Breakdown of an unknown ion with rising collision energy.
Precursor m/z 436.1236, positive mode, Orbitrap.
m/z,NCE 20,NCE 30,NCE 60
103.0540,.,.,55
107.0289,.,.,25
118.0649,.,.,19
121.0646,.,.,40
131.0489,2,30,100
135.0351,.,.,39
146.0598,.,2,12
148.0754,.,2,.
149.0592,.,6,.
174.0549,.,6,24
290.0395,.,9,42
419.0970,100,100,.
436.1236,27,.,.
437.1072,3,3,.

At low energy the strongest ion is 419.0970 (C22H16FN4O2S+), but at high energy 131.0489 (C9H7O+) outgrows it.
adduct: [M+H]+
formula: C22H18FN5O2S
smiles: NC(=O)c1cccc(CCNC(=O)c2nc(-c3cccs3)n(-c3cccc(F)c3)n2)c1
